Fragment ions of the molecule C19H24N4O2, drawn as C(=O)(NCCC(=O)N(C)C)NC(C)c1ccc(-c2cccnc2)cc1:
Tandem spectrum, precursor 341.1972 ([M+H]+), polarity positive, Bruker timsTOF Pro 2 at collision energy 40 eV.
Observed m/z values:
225.1027 45
199.1236 35
182.0971 999
167.0736 249
143.0819 129
117.1028 119
100.0760 493
72.0452 73
CCS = 188.3
